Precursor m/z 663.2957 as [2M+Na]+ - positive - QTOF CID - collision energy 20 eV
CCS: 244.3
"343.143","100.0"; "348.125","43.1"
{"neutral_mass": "320.1536", "formula": "C17H21FN2O3"}
